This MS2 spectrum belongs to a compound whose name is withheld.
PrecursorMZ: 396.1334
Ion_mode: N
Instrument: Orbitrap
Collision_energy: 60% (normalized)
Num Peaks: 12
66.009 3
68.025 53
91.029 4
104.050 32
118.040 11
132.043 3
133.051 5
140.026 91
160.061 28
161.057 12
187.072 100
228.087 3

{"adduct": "[M-H]-", "formula": "C19H20ClN7O", "smiles": "Cc1ccc(NC(=O)C2CCCN(c3ccc(-n4cncn4)nn3)C2)c(Cl)c1"}
